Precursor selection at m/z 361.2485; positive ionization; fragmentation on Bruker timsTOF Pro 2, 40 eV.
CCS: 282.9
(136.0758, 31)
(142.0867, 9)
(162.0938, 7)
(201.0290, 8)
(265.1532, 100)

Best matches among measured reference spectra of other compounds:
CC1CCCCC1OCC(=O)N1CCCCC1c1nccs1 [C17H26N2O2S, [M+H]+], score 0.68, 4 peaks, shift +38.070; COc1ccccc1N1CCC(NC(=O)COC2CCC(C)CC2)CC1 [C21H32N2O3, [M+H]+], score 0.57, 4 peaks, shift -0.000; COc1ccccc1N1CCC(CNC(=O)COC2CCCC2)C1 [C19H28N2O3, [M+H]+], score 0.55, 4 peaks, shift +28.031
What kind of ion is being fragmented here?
[M+H]+
Exact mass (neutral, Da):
360.2413
Determine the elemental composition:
C21H32N2O3
Assigned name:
tert-butyl N-{[(3R,4S)-3,4-dimethyl-1-[2-(3-methylphenyl)acetyl]pyrrolidin-3-yl]methyl}carbamate
Top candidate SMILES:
Cc1cccc(CC(=O)N2CC(C)C(C)(CNC(=O)OC(C)(C)C)C2)c1
